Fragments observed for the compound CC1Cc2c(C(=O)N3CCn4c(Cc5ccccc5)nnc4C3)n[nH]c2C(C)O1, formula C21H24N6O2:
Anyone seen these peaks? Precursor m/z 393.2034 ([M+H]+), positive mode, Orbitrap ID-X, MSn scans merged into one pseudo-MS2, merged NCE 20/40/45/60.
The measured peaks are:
{44.050, 73} (C2H6N+)
{56.049, 73} (C3H6N+)
{67.018, 191} (C4H3O+)
{91.054, 246} (C7H7+)
{135.055, 490} (C7H7N2O+)
{153.066, 384} (C7H9N2O2+)
{172.087, 82} (C10H10N3+)
{179.082, 70} (C9H11N2O2+)
{190.098, 116} (C10H12N3O+)
{197.092, 745}
{215.129, 999} (C12H15N4+)
{393.203, 728} (C21H25N6O2+)
